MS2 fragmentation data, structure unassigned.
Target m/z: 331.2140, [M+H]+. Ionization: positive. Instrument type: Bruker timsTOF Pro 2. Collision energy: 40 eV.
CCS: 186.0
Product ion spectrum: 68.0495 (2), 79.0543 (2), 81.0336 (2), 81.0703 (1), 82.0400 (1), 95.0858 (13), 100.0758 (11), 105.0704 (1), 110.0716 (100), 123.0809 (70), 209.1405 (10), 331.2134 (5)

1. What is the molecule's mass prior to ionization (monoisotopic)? 330.2056
2. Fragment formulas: 123.0809 C8H11O+; 110.0716 C5H8N3+; 95.0858 C7H11+
3. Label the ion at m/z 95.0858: C7H11+
4. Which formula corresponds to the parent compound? C18H26N4O2
5. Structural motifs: amide; methoxy; pyrrolidine
6. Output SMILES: C(=O)(C=C1CCCCC1)N1CC(OC)CC1c1nnc2n1CCC2
